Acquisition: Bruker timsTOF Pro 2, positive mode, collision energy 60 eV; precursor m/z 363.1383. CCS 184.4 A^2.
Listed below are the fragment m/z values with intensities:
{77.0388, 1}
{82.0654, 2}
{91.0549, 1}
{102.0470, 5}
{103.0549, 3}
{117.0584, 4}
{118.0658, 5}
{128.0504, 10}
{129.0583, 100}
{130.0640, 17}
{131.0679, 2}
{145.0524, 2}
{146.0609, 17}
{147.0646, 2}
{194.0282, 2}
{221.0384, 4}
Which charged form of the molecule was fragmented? [M+H]+. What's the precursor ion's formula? C18H23N2O4S+. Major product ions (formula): 129.0583 C9H7N+; 128.0504 C9H6N+. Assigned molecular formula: C18H22N2O4S. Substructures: ester, sulfonamide, benzene ring, pyridine. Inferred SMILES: CCOC(=O)CCN(CC1CC1)S(=O)(=O)c1cccc2cnccc12. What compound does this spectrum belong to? ethyl 3-[N-(cyclopropylmethyl)isoquinoline-5-sulfonamido]propanoate.
